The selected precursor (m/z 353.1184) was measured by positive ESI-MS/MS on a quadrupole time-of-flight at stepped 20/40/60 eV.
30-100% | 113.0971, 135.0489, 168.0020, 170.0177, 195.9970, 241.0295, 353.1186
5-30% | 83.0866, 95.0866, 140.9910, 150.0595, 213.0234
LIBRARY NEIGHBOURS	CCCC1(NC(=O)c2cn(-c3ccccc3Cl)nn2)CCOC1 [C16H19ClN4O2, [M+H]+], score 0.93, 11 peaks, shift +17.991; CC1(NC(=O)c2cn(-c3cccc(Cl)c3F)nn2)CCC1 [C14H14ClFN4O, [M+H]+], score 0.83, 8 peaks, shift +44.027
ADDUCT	[M+H]+
NEUTRAL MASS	352.1102
FORMULA	C16H18ClFN4O2
PRECURSOR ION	C16H19ClFN4O2+
FRAGMENTS	241.0295 C9H7ClFN4O+; 113.0971 C7H13O+; 95.0866 C7H11+
SMILES	CCCC1(NC(=O)c2cn(-c3cccc(Cl)c3F)nn2)CCOC1
